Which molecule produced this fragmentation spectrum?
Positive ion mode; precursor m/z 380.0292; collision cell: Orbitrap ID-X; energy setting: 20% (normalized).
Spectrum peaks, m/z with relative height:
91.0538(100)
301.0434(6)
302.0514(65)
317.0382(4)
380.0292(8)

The [M+H]+ assignment implies a neutral mass of 380.0292 - 1.0073 = 379.0219 Da.
90 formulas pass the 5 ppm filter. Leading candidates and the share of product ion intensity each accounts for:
C11H11F2N5O4S2 -0.3 ppm, 100%
C16H14ClN3O2S2 +0.9 ppm, 100%
C13H9N5O7S -0.9 ppm, 100%
C9H5F4N9O2S -1.0 ppm, 100%
C15H14N3O3PS2 +1.3 ppm, 100%
Both C16H14ClN3O2S2 and C13H9N5O7S annotate the same product ions, yet the formula is C16H14ClN3O2S2 (+0.9 ppm, RDBE 11).
Consistent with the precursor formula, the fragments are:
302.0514 C15H13ClN3S+, loss of CH2O2S
301.0434 C15H12ClN3S+, loss of CH3O2S
91.0538 C7H7+, loss of C9H8ClN3O2S2; benzyl/tropylium
In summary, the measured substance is O=S(C)(=O)n1nc(-c2ccc(Cl)cc2)nc1SCc1ccccc1, of composition C16H14ClN3O2S2.
